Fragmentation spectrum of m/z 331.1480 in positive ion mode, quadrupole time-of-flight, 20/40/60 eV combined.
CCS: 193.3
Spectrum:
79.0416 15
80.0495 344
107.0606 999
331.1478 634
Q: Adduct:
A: [M+NH4]+
Q: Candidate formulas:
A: C13H14F3N5O (-2.8 ppm), C10H23N3O4S2 (+3.8 ppm), C11H16FN7OS (+6.6 ppm), C10H16ClN9O (-7.9 ppm); 42 CHNOPSFCl formulas within 10 ppm
Q: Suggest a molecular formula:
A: C13H14F3N5O
Q: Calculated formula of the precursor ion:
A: C13H18F3N6O+
Q: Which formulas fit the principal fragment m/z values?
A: 107.0606 C6H7N2+, 80.0495 C5H6N+
Q: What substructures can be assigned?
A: methoxy; pyridine; pyrrolidine; trifluoromethyl
Q: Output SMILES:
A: C1C(c2c[nH]nn2)C(OC)CN1c1cc(C(F)(F)F)ccn1
